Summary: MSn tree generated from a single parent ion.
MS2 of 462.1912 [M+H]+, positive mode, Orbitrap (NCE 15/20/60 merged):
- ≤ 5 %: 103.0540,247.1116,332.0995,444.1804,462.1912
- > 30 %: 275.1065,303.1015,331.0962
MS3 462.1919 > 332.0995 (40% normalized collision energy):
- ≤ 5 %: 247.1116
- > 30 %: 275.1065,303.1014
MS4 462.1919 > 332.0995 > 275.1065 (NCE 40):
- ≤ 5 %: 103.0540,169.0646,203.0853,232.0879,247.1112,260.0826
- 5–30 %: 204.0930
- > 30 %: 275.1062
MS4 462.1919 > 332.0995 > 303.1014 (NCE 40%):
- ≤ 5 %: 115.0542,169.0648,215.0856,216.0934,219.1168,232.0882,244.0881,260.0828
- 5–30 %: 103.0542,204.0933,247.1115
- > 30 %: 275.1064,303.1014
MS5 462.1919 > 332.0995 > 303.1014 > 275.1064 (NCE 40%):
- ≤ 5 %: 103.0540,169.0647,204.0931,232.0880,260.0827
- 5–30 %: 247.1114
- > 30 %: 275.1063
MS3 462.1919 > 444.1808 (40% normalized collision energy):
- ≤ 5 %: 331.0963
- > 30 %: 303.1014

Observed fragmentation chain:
C27H28NO6+ -(H2O)-> C27H26NO5+
MolecularFormula: C27H27NO6
What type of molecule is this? Organoheterocyclic compounds > Benzofurans
Assigned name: EiM07-29288
Report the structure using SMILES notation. Cc1oc2cc3oc(=O)c(CC(=O)NC(CC(C)C)C(=O)O)c(C)c3cc2c1-c1ccccc1
